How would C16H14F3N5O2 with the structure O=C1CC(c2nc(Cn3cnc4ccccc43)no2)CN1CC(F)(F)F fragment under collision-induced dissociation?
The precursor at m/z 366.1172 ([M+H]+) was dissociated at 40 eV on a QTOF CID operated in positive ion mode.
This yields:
strong (>30%): 366.1181 131.0613
medium (5-30%): 174.0680 158.0723 166.0485 119.0612 173.0831 118.0531
weak (<5%): 346.1119 146.0425 227.0938 156.0570 146.0723
CCS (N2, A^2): 172.2
